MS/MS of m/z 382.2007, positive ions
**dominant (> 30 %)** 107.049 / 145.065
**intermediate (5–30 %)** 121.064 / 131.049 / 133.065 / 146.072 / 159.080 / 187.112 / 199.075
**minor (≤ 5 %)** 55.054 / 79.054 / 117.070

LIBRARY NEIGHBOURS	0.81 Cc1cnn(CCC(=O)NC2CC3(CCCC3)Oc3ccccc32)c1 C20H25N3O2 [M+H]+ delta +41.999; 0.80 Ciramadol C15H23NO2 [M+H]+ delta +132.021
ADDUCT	[M+NH4]+
FORMULA	C23H24O4
NAME	cyclofenil
SMILES	CC(=O)Oc1ccc(C(=C2CCCCC2)c2ccc(OC(C)=O)cc2)cc1
INSTRUMENT	Orbitrap ID-X
COLLISION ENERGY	NCE 60
